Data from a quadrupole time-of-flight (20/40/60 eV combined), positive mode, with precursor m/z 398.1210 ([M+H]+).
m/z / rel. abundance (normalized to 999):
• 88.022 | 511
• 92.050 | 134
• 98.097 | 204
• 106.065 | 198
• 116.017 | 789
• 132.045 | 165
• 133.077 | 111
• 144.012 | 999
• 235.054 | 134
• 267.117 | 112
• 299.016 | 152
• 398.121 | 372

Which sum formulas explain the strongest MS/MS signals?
144.012 C5H6NO2S+; 116.017 C4H6NOS+; 88.022 C3H6NS+
What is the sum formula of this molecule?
C17H23N3O4S2
Unsaturation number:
8
SMILES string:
CC1CCN(S(=O)(=O)c2ccc(NC(=O)CN3CSCC3=O)cc2)CC1
